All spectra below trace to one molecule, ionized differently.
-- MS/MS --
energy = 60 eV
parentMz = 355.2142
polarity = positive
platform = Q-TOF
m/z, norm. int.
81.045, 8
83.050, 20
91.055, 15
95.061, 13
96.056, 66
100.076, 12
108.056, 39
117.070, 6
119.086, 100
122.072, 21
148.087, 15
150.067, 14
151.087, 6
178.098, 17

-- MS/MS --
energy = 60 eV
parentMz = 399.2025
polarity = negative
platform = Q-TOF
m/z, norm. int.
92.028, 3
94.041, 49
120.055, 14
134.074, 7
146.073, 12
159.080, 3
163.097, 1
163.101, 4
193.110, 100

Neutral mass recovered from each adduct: 354.2069 from 355.2142 as [M+H]+; 354.2043 from 399.2025 as [M+HCOO]-.
formula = C20H26N4O2
fragments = from the [M+HCOO]- precursor, 193.110 C9H13N4O-; 163.101 C8H11N4-; 146.073 C8H8N3-; 134.074 C7H8N3-; 94.041 C4H4N3-
smiles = Cc1ccc(CCC(=O)NC2CCOCC2Nc2ccncn2)c(C)c1
